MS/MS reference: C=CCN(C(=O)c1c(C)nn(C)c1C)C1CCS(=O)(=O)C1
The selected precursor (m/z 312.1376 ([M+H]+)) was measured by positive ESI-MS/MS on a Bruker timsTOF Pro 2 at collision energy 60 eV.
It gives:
m/z=137.0713 intensity=100.0 ann=C7H9N2O+, m/z=136.0877 intensity=3.9 ann=C7H10N3+, m/z=123.0921 intensity=5.7, m/z=122.0480 intensity=4.1 ann=C6H6N2O+, m/z=119.0611 intensity=3.8 ann=C7H7N2+, m/z=111.0919 intensity=4.6 ann=C6H11N2+, m/z=109.0762 intensity=10.6 ann=C6H9N2+, m/z=79.0547 intensity=4.4 ann=C6H7+
CCS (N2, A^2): 172.3
